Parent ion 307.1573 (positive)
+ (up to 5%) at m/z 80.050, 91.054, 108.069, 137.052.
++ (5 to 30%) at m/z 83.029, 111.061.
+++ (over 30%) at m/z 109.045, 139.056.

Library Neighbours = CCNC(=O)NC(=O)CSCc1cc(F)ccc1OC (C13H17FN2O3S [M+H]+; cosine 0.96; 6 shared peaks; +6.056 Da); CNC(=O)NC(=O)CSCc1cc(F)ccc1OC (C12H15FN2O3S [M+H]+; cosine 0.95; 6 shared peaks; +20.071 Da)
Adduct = [M+H]+
Formula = C15H19FN4O2
Smiles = COc1ccc(F)cc1CN1CC(OC)C(c2c[nH]nn2)C1
Instrument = Bruker timsTOF Pro 2
Collision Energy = 40 eV
Ccs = 167.1
